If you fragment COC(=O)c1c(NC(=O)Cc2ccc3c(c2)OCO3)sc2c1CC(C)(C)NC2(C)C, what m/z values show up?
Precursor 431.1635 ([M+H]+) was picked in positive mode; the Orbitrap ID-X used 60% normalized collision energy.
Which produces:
(58.065;100) "C3H8N+"
(135.044;9) "C8H7O2+"
(180.047;30) "C9H10NOS+"
(198.058;36) "C9H12NO2S+"
(212.074;30) "C10H14NO2S+"
(220.079;3) "C12H14NOS+"
(238.090;4) "C12H16NO2S+"
